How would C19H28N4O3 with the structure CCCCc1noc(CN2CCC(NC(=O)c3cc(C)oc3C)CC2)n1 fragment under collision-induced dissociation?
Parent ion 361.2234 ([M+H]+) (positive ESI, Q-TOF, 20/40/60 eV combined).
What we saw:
ABUNDANT [>30%] | 123.0451 [C7H7O2+] 235.1455 [C13H19N2O2+]
LESS ABUNDANT [5-30%] | 192.1027 [C11H14NO2+] 361.2243 [C19H29N4O3+]
LOW ABUNDANCE [<5%] | 81.0348 [C5H5O+]
